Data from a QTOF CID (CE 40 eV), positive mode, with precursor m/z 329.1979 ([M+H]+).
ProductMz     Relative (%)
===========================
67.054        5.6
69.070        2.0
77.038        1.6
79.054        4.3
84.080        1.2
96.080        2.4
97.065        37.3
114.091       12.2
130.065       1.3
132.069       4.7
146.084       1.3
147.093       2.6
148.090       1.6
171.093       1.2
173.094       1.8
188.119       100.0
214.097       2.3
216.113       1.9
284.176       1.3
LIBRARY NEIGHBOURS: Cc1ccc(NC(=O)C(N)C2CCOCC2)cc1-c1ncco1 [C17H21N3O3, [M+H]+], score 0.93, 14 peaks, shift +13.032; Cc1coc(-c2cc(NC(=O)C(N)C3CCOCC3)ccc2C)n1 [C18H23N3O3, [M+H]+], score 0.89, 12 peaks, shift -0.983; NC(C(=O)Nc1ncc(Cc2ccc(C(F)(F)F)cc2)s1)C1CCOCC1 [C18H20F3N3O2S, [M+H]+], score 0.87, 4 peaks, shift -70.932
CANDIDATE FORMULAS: C18H24N4O2 (+2.1 ppm), C14H29FO7 (+2.7 ppm), C16H23F3N4 (+9.6 ppm); 29 CHNOPSFCl formulas within 10 ppm
FORMULA: C18H24N4O2
FRAGMENTS: 188.119 C11H14N3+; 132.069 C8H8N2+; 114.091 C6H12NO+; 97.065 C6H9O+; 67.054 C5H7+
SMILES: Cc1cc(C)n(-c2cccc(NC(=O)C(N)C3CCOCC3)c2)n1
